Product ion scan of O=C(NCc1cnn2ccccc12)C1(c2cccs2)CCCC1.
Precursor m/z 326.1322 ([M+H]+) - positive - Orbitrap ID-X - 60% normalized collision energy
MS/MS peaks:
strong (>30%): 131.0601
medium (5-30%): 97.0103 104.0491 151.0574
weak (<5%): 67.0539 91.0539 119.0601
